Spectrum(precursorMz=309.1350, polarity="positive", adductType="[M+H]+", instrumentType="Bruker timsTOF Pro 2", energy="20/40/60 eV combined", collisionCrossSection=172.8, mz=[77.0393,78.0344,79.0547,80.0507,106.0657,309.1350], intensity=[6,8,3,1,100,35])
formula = C17H16N4O2
precursor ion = C17H17N4O2+
rdbe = 12
smiles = Cc1cc(C(=O)OCCc2cccnc2)ccc1-n1cncn1
